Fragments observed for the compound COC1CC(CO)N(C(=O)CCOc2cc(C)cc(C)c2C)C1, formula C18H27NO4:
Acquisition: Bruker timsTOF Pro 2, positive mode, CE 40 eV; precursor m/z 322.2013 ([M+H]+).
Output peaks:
mz=80.0500; i=8 / mz=82.0293; i=17 / mz=82.0656; i=47 / mz=83.0497; i=17 / mz=98.0605; i=20 / mz=100.0398; i=54 / mz=100.0762; i=62 / mz=114.0554; i=17 / mz=114.0919; i=15 / mz=119.0859; i=68 / mz=128.0712; i=11 / mz=132.1023; i=90 / mz=137.0965; i=22 / mz=149.0965; i=98 / mz=186.1128; i=100 / mz=191.1074; i=15
Collision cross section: 179.8
